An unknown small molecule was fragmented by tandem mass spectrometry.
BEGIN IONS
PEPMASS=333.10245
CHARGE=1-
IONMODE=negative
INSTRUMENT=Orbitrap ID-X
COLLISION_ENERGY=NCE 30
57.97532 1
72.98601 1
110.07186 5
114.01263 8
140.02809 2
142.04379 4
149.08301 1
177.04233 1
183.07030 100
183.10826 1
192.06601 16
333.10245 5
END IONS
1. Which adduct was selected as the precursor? [M-H]-
2. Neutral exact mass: 334.1100
3. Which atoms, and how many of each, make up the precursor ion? C15H17N4O3S-
4. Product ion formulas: 192.06601 C10H10NO3-; 183.07030 C7H11N4S-; 114.01263 C3H4N3S-
5. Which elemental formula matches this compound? C15H18N4O3S
6. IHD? 9
7. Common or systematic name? 5-methoxy-2-[4-(5-methyl-1,3,4-thiadiazol-2-yl)piperazine-1-carbonyl]phenol
8. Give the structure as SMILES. COc1ccc(C(=O)N2CCN(c3nnc(C)s3)CC2)c(O)c1
